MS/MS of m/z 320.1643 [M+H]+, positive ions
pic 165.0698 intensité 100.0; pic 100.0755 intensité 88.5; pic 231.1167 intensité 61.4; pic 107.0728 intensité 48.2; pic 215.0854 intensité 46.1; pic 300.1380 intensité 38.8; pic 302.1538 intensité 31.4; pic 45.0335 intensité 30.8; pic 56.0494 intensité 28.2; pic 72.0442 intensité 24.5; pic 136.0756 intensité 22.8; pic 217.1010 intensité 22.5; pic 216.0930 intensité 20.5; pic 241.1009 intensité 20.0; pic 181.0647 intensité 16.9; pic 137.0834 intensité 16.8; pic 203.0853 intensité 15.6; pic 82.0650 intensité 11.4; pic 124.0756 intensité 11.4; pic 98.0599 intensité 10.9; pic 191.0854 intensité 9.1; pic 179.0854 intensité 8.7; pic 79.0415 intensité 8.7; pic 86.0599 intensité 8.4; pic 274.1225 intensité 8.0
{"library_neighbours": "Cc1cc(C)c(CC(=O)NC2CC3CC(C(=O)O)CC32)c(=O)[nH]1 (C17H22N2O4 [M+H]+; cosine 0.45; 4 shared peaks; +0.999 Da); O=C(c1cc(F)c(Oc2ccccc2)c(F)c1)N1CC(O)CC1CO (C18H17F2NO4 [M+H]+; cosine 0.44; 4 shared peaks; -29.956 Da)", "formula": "C21H21NO2", "fragments": "165.0698 C13H9+; 107.0728 C7H9N+; 100.0755 C5H10NO+", "instrument": "Orbitrap ID-X", "collision_energy": "NCE 30%"}
